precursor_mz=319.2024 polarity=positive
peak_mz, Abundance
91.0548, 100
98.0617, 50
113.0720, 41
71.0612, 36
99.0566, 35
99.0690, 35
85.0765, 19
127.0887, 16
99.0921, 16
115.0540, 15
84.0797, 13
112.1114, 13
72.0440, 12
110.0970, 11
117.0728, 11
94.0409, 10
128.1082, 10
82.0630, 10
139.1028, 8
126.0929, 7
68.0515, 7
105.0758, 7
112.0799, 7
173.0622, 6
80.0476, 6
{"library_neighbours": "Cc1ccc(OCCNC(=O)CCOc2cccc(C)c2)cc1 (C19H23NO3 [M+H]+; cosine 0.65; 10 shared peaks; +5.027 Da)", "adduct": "[M+H]+", "candidate_formulas": "C15H27FN2O4 (-1.1 ppm), C18H26N2O3 (+2.5 ppm), C16H31O4P (-2.7 ppm), C11H23FN8O2 (+7.3 ppm); 17 CHNOPSFCl formulas within 10 ppm", "formula": "C18H26N2O3", "fragments": "113.0720 C5H9N2O+; 98.0617 C5H8NO+; 91.0548 C7H7+", "rdbe": "7", "smiles": "C1CNC(=O)C(CCCC)N1C(=O)C(C)Oc1cccc(C)c1", "instrument": "Bruker timsTOF Pro 2", "collision_energy": "60 eV", "ccs": "179.2"}
